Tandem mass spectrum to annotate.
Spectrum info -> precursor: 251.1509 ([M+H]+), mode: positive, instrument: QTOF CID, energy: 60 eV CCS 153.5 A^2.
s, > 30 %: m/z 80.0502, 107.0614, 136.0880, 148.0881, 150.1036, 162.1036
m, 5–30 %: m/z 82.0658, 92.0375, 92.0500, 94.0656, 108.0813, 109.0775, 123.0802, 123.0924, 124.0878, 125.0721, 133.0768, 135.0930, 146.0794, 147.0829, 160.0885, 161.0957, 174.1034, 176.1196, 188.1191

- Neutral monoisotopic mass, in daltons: 250.1430
- Parent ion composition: C12H19N4O2+
- Can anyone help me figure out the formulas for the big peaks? 162.1036 C9H12N3+, 150.1036 C8H12N3+, 148.0881 C8H10N3+, 136.0880 C7H10N3+, 109.0775 C6H9N2+, 107.0614 C6H7N2+, 94.0656 C6H8N+, 80.0502 C5H6N+
- Deduce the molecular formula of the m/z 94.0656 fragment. C6H8N+
- Neutral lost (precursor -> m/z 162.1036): C3H7NO2
- Top-ranked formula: C12H18N4O2
- How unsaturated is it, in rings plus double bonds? 6
- Substructure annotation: amide; alcohol; piperidine; pyrimidine
- Resolved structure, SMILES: C1CN(c2ncc(C)c(C)n2)CC(O)(C(N)=O)C1
